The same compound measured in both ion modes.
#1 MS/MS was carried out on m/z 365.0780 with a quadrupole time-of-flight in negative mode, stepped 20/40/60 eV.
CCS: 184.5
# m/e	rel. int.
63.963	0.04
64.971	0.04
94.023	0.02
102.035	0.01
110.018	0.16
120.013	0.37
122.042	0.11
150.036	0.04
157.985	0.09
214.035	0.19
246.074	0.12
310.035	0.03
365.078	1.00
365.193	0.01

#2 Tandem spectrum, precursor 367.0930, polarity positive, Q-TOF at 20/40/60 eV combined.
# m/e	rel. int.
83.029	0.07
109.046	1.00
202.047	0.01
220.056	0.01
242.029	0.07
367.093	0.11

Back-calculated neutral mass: 366.0853 from 365.0780 as [M-H]-; 366.0857 from 367.0930 as [M+H]+.
1. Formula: C17H16F2N2O3S
2. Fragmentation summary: from the [M-H]- precursor, 246.074 C14H10F2NO-, 214.035 C9H9FNO2S-, 157.985 C6H3FO2S-, 120.013 C3H6NO2S-, 64.971 HO2S-
3. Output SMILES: O=C(NCc1ccc(F)cc1)c1ccc(F)c(S(=O)(=O)N2CCC2)c1
